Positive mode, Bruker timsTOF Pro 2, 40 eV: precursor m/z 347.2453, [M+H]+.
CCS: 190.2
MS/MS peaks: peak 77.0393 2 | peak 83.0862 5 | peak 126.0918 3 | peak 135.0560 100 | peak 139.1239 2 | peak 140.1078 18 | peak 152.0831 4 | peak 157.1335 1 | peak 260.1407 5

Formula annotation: C19H30N4O2
Structure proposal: CNC(=O)C1CCC(NC(=O)c2cc(C3CC3)n(C(C)(C)C)n2)CC1
Substance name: 1-tert-butyl-5-cyclopropyl-N-[4-(methylcarbamoyl)cyclohexyl]-1H-pyrazole-3-carboxamide
